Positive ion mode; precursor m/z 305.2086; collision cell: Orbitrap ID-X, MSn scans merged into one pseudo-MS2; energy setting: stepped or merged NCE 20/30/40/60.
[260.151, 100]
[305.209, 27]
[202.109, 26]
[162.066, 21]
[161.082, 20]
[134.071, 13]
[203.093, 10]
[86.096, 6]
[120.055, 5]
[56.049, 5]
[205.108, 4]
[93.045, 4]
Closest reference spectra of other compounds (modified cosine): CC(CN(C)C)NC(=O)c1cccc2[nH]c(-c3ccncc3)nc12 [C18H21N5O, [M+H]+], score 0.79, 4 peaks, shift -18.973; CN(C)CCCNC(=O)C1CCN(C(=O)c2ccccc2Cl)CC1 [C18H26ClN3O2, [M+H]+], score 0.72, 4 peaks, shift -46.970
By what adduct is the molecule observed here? [M+H]+
Which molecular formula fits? C15H24N6O
What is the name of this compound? N-[(2S)-1-(dimethylamino)propan-2-yl]-1,3-dimethyl-5-(2-methyl-1H-imidazol-1-yl)-1H-pyrazole-4-carboxamide
Proposed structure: c1cn(-c2c(C(=O)NC(C)CN(C)C)c(C)nn2C)c(C)n1
